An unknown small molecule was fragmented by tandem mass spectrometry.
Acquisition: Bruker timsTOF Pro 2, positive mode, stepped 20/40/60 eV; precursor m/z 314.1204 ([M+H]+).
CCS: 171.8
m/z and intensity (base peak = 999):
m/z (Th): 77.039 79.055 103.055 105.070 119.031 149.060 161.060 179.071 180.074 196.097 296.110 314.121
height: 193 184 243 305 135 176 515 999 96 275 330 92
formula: C15H17F2NO4
smiles: COc1cc(C(=O)O)ccc1CCNC(=O)C1C(C)C1(F)F
name: rac-4-(2-{[(1R,3S)-2,2-difluoro-3-methylcyclopropyl]formamido}ethyl)-3-methoxybenzoic acid
